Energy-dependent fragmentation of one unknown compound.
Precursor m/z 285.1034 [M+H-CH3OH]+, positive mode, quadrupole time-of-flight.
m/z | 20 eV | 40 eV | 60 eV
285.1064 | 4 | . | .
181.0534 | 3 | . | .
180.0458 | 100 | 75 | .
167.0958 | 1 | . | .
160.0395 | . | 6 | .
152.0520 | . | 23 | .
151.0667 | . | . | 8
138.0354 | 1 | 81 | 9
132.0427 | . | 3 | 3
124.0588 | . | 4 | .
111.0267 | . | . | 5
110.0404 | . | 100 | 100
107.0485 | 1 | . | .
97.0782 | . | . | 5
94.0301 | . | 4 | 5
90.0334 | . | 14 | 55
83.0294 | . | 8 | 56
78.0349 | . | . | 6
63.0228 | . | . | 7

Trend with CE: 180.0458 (C9H7FNO2+) dominant early, 110.0404 (C6H5FN+) dominant late.
Key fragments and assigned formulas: 180.0458 C9H7FNO2+, 152.0520 C8H7FNO+, 138.0354 C7H5FNO+, 110.0404 C6H5FN+, 90.0334 C6H4N+. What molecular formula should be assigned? C17H17FN2O3. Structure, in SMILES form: c1(C(=O)Nc2ccc(COC)cc2)ccc(F)c(NC(C)=O)c1.
